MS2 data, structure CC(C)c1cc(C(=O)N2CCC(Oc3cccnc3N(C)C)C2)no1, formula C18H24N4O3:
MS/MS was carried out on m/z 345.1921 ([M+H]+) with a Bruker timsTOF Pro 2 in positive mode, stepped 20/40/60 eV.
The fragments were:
mz,intensity
95.0373,3
96.0450,8
124.0637,22
137.0714,3
138.0562,15
139.0872,47
207.1143,4
345.1928,100
